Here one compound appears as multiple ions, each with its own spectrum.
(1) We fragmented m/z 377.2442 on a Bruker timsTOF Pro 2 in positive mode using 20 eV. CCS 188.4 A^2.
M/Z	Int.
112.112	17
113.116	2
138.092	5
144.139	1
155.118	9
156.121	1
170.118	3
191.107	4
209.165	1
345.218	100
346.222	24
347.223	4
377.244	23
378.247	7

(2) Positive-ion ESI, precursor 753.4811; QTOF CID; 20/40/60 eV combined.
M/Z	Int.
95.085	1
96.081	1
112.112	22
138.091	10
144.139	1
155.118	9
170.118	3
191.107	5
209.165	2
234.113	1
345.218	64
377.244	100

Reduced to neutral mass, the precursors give 376.2369 from 377.2442 as [M+H]+; 376.2369 from 753.4811 as [2M+H]+.
FORMULA: C21H32N2O4
FRAGMENTS: from the [2M+H]+ precursor, 377.244 C21H33N2O4+, 345.218 C20H29N2O3+, 155.118 C8H15N2O+, 138.091 C8H12NO+, 112.112 C7H14N+
SMILES: C1CCN(C(=O)NCC(C)(C)c2ccc3c(c2)OCCO3)CCC1(C)OC
